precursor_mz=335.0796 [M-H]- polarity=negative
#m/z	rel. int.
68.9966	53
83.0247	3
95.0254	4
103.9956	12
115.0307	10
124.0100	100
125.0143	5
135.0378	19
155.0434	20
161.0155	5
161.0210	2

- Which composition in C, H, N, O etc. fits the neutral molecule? C12H15F3N4O2S
- Major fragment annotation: 155.0434 C4H6F3N2O-; 135.0378 C4H5F2N2O-; 124.0100 C5H4N2S-; 103.9956 C3F2NO-; 68.9966 CF3-
- Degree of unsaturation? 6
- What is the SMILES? CCSc1ccc(NC(=O)NCC(=O)NCC(F)(F)F)cn1
- Instrument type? Bruker timsTOF Pro 2
- Collision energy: 60 eV
- CCS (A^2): 176.4
